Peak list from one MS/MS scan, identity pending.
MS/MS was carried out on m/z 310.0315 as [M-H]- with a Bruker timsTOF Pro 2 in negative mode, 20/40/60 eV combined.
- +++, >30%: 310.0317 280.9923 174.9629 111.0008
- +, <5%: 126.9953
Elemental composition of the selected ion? C14H13ClNO3S-
Fragment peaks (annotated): 280.9923 C12H8ClNO3S-, 174.9629 C6H4ClO2S-, 111.0008 C6H4Cl-
Loss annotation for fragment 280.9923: C2H5
Which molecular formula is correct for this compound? C14H14ClNO3S
What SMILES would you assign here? CCOc1ccc(NS(=O)(=O)c2ccc(Cl)cc2)cc1
